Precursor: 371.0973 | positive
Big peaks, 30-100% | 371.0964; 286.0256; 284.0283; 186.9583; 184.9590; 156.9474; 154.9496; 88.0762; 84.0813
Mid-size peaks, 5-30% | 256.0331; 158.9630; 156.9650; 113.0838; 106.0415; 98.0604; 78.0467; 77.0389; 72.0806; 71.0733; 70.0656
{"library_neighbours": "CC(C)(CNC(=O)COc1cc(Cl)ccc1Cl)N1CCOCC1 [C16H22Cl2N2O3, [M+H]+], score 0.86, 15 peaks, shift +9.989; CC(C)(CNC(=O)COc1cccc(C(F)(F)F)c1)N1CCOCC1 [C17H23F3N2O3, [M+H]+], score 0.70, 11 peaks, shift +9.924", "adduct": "[M+H]+", "formula": "C16H23BrN2O3", "fragments": "284.0283 C12H15BrNO2+; 184.9590 C7H6BrO+; 154.9496 C6H4Br+; 88.0762 C4H10NO+; 84.0813 C5H10N+", "diagnostic_ions": "77.0389 = phenyl", "smiles": "CC(C)(CNC(=O)COc1ccc(Br)cc1)N1CCOCC1", "instrument": "Bruker timsTOF Pro 2", "collision_energy": "20/40/60 eV combined", "ccs": "182.6"}
